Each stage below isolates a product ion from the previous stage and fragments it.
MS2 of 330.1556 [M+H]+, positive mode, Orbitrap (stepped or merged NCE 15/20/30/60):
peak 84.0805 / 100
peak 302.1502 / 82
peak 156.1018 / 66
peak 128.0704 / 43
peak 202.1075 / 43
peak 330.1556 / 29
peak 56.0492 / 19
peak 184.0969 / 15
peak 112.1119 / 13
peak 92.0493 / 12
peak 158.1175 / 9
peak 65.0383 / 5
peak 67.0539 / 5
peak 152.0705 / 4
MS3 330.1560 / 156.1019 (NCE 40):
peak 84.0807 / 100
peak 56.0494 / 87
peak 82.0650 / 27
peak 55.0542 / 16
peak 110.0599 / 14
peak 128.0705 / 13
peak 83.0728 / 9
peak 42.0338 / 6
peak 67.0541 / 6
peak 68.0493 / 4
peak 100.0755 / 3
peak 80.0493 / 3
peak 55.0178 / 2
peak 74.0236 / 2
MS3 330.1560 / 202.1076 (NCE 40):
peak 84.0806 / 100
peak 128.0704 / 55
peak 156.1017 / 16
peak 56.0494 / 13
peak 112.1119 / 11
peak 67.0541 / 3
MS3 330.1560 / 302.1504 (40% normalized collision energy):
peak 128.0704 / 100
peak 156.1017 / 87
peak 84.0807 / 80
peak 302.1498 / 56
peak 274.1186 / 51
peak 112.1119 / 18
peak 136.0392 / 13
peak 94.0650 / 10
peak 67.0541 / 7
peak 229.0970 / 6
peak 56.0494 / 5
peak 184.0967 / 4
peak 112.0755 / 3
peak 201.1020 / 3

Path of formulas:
C16H20N5O3+, minus C8H6N4O gives C8H14NO2+
C16H20N5O3+, minus C6H8O3 gives C10H12N5+
C16H20N5O3+, minus N2 gives C16H20N3O3+
FORMULA: C16H19N5O3
SMILES: CCOC(=O)C1CCCN(C(=O)c2nnn(-c3ccccc3)n2)C1
